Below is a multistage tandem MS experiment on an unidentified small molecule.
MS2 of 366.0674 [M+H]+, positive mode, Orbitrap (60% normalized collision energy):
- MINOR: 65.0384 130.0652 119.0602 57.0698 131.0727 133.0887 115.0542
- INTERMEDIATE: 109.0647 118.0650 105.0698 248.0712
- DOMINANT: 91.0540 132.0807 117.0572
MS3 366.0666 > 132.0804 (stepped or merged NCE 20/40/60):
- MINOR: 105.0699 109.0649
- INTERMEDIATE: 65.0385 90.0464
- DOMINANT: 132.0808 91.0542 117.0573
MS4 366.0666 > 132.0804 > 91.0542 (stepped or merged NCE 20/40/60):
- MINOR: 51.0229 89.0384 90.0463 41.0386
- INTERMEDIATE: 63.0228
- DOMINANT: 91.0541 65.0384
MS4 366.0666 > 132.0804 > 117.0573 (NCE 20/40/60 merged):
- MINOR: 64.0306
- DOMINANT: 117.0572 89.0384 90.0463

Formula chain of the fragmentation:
C16H17ClN3O3S+ -(C7H7ClN2O3S)-> C9H10N+ -(C2H3N)-> C7H7+
C16H17ClN3O3S+ -(C7H7ClN2O3S)-> C9H10N+ -(CH3)-> C8H7N+
1. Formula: C16H16ClN3O3S
2. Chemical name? Indapamide
3. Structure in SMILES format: CC1Cc2ccccc2N1NC(=O)c1ccc(Cl)c(S(N)(=O)=O)c1
